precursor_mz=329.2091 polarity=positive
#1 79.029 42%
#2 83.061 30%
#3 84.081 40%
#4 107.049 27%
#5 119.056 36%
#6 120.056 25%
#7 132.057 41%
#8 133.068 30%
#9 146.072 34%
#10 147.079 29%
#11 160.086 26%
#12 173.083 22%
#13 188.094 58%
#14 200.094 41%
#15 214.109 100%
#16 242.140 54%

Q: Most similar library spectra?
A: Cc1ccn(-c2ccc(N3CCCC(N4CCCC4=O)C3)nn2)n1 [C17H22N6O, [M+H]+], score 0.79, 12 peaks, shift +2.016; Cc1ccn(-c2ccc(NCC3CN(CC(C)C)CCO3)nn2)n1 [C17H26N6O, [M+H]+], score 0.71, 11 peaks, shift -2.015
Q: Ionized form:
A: [M+H]+
Q: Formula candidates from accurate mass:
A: C19H27F3O (+1.3 ppm), C17H24N6O (+2.0 ppm), C22H26F2 (+4.8 ppm); 25 CHNOPSFCl formulas within 10 ppm
Q: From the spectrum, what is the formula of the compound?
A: C17H24N6O
Q: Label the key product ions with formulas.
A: 242.140 C13H16N5+; 214.109 C11H12N5+; 200.094 C10H10N5+; 188.094 C9H10N5+; 79.029 C4H3N2+
Q: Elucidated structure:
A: CCCC(=O)NC1CCCN(c2ccc(-n3ccc(C)n3)nn2)C1
Q: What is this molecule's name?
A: N-{1-[6-(3-methyl-1H-pyrazol-1-yl)pyridazin-3-yl]piperidin-3-yl}butanamide
Q: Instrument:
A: Bruker timsTOF Pro 2
Q: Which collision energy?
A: 60 eV
Q: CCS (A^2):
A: 183.2
